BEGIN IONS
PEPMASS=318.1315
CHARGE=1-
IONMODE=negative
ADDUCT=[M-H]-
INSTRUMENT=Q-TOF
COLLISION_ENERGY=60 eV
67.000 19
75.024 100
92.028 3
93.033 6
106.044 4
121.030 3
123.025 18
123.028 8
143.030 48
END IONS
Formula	C18H19F2NO2
Groups	amide, benzene ring
Smiles	c1ccc(NC(=O)c2ccc(OC(F)F)cc2)c(C(C)(C)C)c1
